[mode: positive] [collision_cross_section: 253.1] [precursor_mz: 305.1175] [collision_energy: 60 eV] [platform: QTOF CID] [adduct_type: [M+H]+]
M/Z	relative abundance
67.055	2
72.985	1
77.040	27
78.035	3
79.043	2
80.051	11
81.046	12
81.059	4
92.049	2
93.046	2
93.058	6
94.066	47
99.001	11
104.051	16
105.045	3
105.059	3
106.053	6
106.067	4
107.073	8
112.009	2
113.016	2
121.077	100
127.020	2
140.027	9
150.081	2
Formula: C15H17ClN4O
Smiles: C1Cc2cn[nH]c2C(NC(=O)c2cc(NC)ccc2Cl)C1
